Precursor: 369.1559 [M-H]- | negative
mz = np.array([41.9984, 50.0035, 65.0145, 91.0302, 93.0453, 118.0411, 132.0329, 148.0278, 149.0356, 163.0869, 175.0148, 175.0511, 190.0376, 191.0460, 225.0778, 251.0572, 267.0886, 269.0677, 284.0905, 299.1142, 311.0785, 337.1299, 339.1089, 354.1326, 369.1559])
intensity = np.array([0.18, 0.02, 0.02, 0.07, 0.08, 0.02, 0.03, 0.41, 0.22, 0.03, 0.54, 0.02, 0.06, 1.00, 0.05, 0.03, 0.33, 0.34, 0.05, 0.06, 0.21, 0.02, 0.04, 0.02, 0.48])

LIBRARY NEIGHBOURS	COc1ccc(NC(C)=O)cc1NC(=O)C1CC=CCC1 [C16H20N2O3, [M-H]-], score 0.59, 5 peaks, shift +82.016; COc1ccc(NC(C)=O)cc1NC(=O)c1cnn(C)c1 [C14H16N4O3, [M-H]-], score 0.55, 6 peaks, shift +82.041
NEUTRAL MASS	370.1641
CANDIDATE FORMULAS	C14H31ClN4OS2 (+1.1 ppm), C13H31N4O2PS2 (+1.5 ppm), C19H22N4O4 (-2.5 ppm); 38 CHNOPSFCl formulas within 5 ppm
FORMULA	C19H22N4O4
FRAGMENTS	311.0785 C15H11N4O4-, 267.0886 C14H11N4O2-, 191.0460 C9H7N2O3-, 149.0356 C7H5N2O2-, 148.0278 C7H4N2O2-
DIAGNOSTIC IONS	41.9984 = cyanate
SMILES	COc1ccc(NC(C)=O)cc1NC(=O)c1ccnc(NC(=O)C(C)C)c1
INSTRUMENT	Orbitrap ID-X, MSn scans merged into one pseudo-MS2
COLLISION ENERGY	stepped or merged NCE 20/40/45/60
